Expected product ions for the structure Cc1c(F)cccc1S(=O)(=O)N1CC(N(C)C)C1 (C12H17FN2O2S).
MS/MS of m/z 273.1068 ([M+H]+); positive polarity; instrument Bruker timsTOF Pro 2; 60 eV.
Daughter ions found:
# | m/z | relative abundance | assignment
---: | ---: | ---: | ---:
1 | 83.029 | 0.707 | 
2 | 89.039 | 0.086 | C7H5+
3 | 109.046 | 1.000 | C7H6F+
